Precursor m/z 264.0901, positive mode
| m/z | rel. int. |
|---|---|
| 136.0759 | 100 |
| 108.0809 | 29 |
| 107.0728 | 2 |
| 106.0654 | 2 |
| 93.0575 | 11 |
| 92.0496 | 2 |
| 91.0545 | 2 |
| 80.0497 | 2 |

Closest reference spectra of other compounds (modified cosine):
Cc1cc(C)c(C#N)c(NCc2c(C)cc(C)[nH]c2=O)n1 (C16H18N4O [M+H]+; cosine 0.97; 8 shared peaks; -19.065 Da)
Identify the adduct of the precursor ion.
[M+H]+
Possible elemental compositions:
C13H14ClN3O (+1.1 ppm), C9H15FN3O3P (-2.6 ppm), C6H16F2N3O4P (-6.9 ppm); 23 CHNOPSFCl formulas within 10 ppm
Elemental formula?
C13H14ClN3O
What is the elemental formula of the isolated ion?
C13H15ClN3O+
Write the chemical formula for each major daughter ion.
136.0759 C8H10NO+; 108.0809 C7H10N+; 93.0575 C6H7N+
Structure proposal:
Cc1cc(C)c(CNc2ccc(Cl)cn2)c(=O)[nH]1
Name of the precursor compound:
3-{[(5-chloropyridin-2-yl)amino]methyl}-4,6-dimethyl-1,2-dihydropyridin-2-one
Instrument:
Bruker timsTOF Pro 2
Energy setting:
40 eV
CCS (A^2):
156.3
